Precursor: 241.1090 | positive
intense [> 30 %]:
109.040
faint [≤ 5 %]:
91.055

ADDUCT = [M+H]+
NEUTRAL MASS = 240.1011
FORMULA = C13H12N4O
SMILES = Cc1cccc(-c2noc(-c3cc(C)n[nH]3)n2)c1
INSTRUMENT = Bruker timsTOF Pro 2
COLLISION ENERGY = 60 eV
